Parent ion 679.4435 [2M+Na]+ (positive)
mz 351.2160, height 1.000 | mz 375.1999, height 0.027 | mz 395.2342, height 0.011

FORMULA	C19H28N4O
FRAGMENTS	351.2160 C19H28N4NaO+
RDBE	8
INSTRUMENT	Bruker timsTOF Pro 2
COLLISION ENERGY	60 eV
CCS	267.6
